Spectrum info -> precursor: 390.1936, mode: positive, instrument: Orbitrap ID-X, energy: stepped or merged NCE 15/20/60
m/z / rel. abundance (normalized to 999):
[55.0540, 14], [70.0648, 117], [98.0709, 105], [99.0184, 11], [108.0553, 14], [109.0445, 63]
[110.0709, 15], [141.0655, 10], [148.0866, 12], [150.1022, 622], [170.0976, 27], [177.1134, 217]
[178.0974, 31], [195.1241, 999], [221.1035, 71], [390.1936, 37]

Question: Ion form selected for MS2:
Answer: [M+H]+
Question: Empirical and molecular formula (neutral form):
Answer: C19H24FN5O3
Question: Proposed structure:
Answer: Cn1ccc(N2CCCC(NC(=O)NC(CO)Cc3ccc(F)cc3)C2=O)n1
